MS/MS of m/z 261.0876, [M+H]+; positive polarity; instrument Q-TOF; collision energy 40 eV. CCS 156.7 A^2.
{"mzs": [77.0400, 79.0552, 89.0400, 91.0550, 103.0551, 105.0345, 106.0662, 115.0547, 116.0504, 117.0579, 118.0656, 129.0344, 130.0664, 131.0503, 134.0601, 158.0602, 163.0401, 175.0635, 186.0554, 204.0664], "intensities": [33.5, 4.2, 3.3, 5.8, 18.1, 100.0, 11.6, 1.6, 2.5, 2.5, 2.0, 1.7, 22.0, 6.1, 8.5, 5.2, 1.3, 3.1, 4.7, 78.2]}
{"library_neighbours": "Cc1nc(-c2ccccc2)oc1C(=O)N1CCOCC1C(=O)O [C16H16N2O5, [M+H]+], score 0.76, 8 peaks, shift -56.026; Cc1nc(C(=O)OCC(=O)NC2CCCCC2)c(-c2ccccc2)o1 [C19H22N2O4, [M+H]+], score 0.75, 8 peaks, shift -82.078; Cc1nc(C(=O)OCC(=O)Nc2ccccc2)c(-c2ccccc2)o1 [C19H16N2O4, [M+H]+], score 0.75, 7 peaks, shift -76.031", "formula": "C13H12N2O4", "fragments": "204.0664 C11H10NO3+; 186.0554 C11H8NO2+; 158.0602 C10H8NO+; 130.0664 C9H8N+; 77.0400 C6H5+", "diagnostic_ions": "77.0400 = phenyl", "smiles": "Cc1noc(-c2ccccc2)c1C(=O)OCC(N)=O"}
